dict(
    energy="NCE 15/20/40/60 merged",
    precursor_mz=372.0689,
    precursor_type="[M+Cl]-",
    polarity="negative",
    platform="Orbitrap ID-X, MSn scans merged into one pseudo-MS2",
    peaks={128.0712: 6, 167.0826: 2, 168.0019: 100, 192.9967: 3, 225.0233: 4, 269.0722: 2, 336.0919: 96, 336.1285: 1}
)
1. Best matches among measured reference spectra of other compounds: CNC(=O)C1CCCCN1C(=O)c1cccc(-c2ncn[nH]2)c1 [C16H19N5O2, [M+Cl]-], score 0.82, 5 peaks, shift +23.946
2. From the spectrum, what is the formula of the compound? C16H17ClFN3O2
3. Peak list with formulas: 336.0919 C16H16ClFN3O2-, 225.0233 C10H7ClFN2O-, 168.0019 C8H4ClFN-
4. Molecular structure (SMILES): CNC(=O)C1CCCCN1C(=O)c1[nH]c2ccc(F)cc2c1Cl
5. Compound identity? 1-(3-chloro-5-fluoro-1H-indole-2-carbonyl)-N-methylpiperidine-2-carboxamide
